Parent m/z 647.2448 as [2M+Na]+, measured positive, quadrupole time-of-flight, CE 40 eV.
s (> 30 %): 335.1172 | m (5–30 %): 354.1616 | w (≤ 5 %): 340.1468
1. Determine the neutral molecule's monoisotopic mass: 312.1274
2. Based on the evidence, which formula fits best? C18H17FN2O2
